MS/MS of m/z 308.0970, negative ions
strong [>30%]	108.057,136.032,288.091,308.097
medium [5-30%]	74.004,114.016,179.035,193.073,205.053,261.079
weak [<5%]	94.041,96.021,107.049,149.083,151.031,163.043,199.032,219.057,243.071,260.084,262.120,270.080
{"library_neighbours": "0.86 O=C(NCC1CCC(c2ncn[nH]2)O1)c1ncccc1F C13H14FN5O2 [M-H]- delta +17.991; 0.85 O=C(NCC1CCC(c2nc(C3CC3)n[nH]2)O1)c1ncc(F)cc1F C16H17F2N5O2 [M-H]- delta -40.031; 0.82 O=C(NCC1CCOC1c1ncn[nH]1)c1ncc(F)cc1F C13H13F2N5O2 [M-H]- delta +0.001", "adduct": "[M-H]-", "candidate_formulas": "C13H13F2N5O2 (+1.8 ppm), C17H21Cl2N (-2.7 ppm), C13H16FN5OS (-5.4 ppm), C10H19F4NO3S (+6.8 ppm), C12H15N5O5 (-9.8 ppm); 42 CHNOPSFCl formulas within 10 ppm", "formula": "C13H13F2N5O2", "neutral_losses": "FH (hydrogen fluoride) to 288.091", "smiles": "O=C(NCC1CCC(c2ncn[nH]2)O1)c1ncc(F)cc1F", "instrument": "Bruker timsTOF Pro 2", "collision_energy": "20/40/60 eV combined", "ccs": "163.2"}
